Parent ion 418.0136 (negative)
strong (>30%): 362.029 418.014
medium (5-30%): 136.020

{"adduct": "[M+Cl]-", "formula": "C17H12F3NO4S", "fragments": "362.029 C17H10F2NO4S-, 136.020 C7H3FNO-", "smiles": "CS(=O)(=O)c1ccc(Oc2cc(F)cc(C#N)c2)c2c1C(O)C(F)(F)C2", "instrument": "Orbitrap ID-X", "collision_energy": "NCE 20%"}
